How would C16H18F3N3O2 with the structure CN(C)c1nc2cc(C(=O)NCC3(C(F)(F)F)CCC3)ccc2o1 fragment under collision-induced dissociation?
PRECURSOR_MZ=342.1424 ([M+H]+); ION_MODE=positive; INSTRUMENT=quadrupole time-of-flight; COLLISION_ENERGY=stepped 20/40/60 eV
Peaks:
147.0560:39 161.0717:58 162.0794:207 175.0511:76 188.0826:62 189.0691:50 314.1129:617 342.1434:999
Ion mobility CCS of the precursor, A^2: 182.9
